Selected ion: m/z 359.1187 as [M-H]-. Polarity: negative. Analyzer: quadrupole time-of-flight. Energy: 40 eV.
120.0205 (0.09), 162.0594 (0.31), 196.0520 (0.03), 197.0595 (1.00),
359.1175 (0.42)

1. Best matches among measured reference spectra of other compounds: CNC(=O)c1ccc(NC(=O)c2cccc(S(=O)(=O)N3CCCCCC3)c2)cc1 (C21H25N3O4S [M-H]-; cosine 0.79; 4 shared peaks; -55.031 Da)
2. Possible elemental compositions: C17H20N4O3S (+1.0 ppm), C18H13FN8 (+3.5 ppm), C16H24O7S (+4.7 ppm), C12H26FN2O5PS (-6.8 ppm), C12H18F2N8OS (-9.0 ppm); 96 CHNOPSFCl formulas within 10 ppm
3. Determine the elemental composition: C17H20N4O3S
4. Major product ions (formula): 162.0594 C6H12NO2S-; 120.0205 C5H2N3O-
5. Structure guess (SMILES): O=C(Nc1ccncn1)c1cccc(S(=O)(=O)N2CCCCCC2)c1
